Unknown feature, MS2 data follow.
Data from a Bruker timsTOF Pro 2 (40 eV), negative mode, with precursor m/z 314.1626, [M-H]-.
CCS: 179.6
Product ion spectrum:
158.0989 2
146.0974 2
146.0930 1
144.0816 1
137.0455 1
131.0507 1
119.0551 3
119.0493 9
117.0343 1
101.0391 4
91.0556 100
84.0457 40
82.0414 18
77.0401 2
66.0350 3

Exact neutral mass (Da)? 315.1695. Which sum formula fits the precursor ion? C16H20N5O2-. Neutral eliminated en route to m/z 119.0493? C8H13N5O. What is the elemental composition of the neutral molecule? C16H21N5O2. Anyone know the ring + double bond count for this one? 9. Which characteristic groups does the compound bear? urea, benzene ring, morpholine. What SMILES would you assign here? Cn1ncnc1CNC(=O)N1CCOC(Cc2ccccc2)C1.
